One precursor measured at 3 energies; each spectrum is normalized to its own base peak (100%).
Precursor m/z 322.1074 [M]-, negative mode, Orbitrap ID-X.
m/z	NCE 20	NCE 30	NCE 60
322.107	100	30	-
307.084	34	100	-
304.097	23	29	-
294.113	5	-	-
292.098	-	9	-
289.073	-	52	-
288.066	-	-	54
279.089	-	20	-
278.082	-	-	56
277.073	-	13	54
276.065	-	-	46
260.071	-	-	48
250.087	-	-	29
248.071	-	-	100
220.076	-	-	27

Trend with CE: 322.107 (C19H16NO4-) dominant early, 248.071 (C16H10NO2-) dominant late.
{"fragments": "307.084 C18H13NO4-; 304.097 C19H14NO3-; 289.073 C18H11NO3-; 288.066 C18H10NO3-; 279.089 C17H13NO3-; 278.082 C17H12NO3-; 277.073 C17H11NO3-; 276.065 C17H10NO3-", "formula": "C19H16NO4+", "class": "Protoberberine alkaloids and derivatives", "smiles": "COc1cc2c(cc1O)CC[n+]1cc3c4c(ccc3cc1-2)OCO4", "name": "Groenlandicine"}
